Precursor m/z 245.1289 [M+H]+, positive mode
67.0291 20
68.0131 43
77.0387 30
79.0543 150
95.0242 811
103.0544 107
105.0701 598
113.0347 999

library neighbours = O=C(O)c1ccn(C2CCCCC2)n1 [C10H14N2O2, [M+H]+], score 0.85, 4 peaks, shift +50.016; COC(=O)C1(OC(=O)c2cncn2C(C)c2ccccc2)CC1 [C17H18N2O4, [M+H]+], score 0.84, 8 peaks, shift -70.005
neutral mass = 244.1212
formula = C14H16N2O2
precursor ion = C14H17N2O2+
fragments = 113.0347 C4H5N2O2+; 105.0701 C8H9+; 103.0544 C8H7+; 95.0242 C4H3N2O+; 79.0543 C6H7+; 77.0387 C6H5+
class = Azoles / Imidazoles
groups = ester; benzene ring; imidazole
smiles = CCOC(=O)c1cncn1C(C)c1ccccc1
name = Etomidate
instrument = Orbitrap ID-X
collision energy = 60% (normalized)
